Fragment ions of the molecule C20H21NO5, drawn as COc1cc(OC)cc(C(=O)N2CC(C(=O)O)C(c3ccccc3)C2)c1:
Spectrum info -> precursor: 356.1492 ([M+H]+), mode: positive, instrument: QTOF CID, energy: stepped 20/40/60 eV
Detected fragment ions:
77.0398 66 C6H5+
107.0500 71 C7H7O+
122.0372 292 C7H6O2+
137.0605 284 C8H9O2+
165.0556 999 C9H9O3+
356.1496 433 C20H22NO5+
Collision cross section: 186.9
